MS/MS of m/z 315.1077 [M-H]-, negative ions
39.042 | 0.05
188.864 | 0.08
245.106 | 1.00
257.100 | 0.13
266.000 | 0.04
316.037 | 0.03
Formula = C13H15F3N4O2
Fragments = 257.100 C11H12F3N4-, 245.106 C12H13N4O2-
Smiles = Cc1nn(C)c2ncc(C(=O)NCC(C)(O)C(F)(F)F)cc12
Instrument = Bruker timsTOF Pro 2
Collision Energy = 20 eV
Ccs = 187.3
